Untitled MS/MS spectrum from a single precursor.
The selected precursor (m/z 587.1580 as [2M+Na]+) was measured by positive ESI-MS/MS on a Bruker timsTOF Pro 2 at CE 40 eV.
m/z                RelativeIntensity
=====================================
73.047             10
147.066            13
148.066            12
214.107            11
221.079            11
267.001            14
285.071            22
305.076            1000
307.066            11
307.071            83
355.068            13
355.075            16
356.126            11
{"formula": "C10H16F2N2O3S", "smiles": "CC1C(C(=O)NCCN2CCCS2(=O)=O)C1(F)F"}
